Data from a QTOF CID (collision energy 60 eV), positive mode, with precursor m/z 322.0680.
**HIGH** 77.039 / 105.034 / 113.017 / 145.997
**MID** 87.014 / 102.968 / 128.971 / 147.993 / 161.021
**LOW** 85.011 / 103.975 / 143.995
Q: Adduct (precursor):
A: [M+H]+
Q: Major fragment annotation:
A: 161.021 C5H9N2S2+, 145.997 C4H6N2S2+, 143.995 C5H6NS2+, 128.971 C4H3NS2+, 113.017 C4H5N2S+, 105.034 C7H5O+, 77.039 C6H5+
Q: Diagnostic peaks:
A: 105.034 = benzoyl; 77.039 = phenyl
Q: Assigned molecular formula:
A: C14H15N3O2S2
Q: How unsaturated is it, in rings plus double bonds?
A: 9
Q: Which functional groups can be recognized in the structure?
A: amide, thioether, benzene ring, thiazole
Q: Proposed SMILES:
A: CSc1sc(NC(=O)CNC(=O)c2ccccc2)nc1C
